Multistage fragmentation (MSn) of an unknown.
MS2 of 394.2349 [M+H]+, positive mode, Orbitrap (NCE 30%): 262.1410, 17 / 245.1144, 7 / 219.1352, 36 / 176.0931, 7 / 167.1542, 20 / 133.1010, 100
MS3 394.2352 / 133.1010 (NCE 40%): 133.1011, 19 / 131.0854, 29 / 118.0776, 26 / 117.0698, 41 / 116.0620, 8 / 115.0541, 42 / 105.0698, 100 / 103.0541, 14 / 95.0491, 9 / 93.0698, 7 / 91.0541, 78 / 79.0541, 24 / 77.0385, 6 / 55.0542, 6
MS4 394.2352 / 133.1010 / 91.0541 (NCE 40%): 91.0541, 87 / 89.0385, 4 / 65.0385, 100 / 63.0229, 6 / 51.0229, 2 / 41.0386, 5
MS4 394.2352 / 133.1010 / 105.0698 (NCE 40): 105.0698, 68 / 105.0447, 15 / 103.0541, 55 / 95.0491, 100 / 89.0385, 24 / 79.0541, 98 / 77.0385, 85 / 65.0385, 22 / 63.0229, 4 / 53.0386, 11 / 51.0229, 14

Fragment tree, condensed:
C21H28N7O+, minus C11H15N7O gives C10H13+, minus C3H6 gives C7H7+
C21H28N7O+, minus C11H15N7O gives C10H13+, minus C2H4 gives C8H9+
FORMULA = C21H27N7O
SMILES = N1(C(=O)NC(C)c2cc(C)cc(C)c2)CCN(c2ncnc3c2cnn3C)CC1
NAME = N-[1-(3,5-dimethylphenyl)ethyl]-4-{1-methyl-1H-pyrazolo[3,4-d]pyrimidin-4-yl}piperazine-1-carboxamide
